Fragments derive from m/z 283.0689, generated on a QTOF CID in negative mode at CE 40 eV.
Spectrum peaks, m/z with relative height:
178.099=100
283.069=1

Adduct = [M-H]-
Formula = C11H16N4OS2
Smiles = CSc1nsc(NC(=O)N2CCC3CCCC32)n1
Name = N-[3-(methylsulfanyl)-1,2,4-thiadiazol-5-yl]-octahydrocyclopenta[b]pyrrole-1-carboxamide
